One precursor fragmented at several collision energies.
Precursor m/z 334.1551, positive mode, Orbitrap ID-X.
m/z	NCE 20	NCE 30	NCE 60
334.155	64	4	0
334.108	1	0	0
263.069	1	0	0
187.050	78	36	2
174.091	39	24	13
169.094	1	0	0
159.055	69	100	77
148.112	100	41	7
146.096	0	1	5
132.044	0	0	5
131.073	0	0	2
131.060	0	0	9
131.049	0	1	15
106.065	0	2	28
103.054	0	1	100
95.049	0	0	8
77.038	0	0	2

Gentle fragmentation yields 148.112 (C10H14N+) as the main ion, while stronger fragmentation makes 103.054 (C8H7+) the main ion.
1. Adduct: [M+H]+
2. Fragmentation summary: 187.050 C10H7N2O2+; 174.091 C11H12NO+; 159.055 C9H7N2O+; 148.112 C10H14N+; 131.049 C9H7O+; 106.065 C7H8N+; 103.054 C8H7+
3. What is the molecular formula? C20H19N3O2
4. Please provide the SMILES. CC1Cc2ccccc2N(C(=O)Cc2n[nH]c(=O)c3ccccc23)C1
